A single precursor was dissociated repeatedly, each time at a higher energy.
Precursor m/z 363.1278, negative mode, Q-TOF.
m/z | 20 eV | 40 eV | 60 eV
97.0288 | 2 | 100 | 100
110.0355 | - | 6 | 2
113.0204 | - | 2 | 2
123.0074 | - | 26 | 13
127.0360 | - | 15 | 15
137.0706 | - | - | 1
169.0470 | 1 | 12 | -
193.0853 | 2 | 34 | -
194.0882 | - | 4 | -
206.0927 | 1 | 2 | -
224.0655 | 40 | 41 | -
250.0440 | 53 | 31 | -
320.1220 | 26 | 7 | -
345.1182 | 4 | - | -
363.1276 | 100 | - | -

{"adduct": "[M-H]-", "fragments": "320.1220 C16H16F2N3O2-, 250.0440 C11H6F2N3O2-, 224.0655 C10H8F2N3O-, 169.0470 C9H7F2O-, 127.0360 C7H5F2-", "formula": "C17H18F2N4O3", "smiles": "CCC1(c2nc(CC(=O)NCc3ccc(F)c(F)c3)no2)CCNC1=O"}
